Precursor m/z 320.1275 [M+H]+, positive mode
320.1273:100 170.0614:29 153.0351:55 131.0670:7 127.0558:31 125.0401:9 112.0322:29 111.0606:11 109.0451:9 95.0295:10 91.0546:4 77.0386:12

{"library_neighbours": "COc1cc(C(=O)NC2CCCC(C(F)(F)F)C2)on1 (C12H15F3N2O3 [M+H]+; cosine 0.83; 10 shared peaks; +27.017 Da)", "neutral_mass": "319.1195", "candidate_formulas": "C10H23F2N3O2S2 (+0.8 ppm), C15H17F4NO2 (+2.1 ppm), C13H22FN3OS2 (+4.4 ppm), C12H18FN3O6 (+7.1 ppm); 52 CHNOPSFCl formulas within 10 ppm", "formula": "C15H17F4NO2", "smiles": "c1cc(C(=O)NC2CCCC(C(F)(F)F)C2)cc(F)c1OC", "instrument": "Bruker timsTOF Pro 2", "collision_energy": "20/40/60 eV combined", "ccs": "171.8"}
